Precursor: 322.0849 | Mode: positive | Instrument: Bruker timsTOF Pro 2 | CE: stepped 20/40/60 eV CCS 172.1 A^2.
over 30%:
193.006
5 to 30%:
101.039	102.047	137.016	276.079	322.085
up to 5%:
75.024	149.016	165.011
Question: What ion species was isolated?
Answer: [M+H]+
Question: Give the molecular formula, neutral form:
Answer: C16H16ClNO4
Question: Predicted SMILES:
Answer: OC(=O)C1(C)CCN(C(=O)c2oc3c(Cl)cccc3c2C)C1
Question: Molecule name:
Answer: 1-(7-chloro-3-methyl-1-benzofuran-2-carbonyl)-3-methylpyrrolidine-3-carboxylic acid
